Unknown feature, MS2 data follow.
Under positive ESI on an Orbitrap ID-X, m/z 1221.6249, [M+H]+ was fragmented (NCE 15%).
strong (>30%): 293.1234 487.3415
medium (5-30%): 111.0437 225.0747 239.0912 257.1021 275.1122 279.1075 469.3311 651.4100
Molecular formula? C59H96O26
Assigned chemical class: Terpene glycosides
Give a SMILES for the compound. C1(OC2OCC(O)C(OC3OC(C)C(O)C(O)C3O)C2O)C(C)OC(OC2C(OC(=O)C34CCC(C)(C)CC3C3=CCC5C6(C)CC(O)C(OC7OC(C)C(O)C(O)C7O)C(C)(CO)C6CCC5(C)C3(C)CC4O)OC(C)C(O)C2O)C(O)C1O
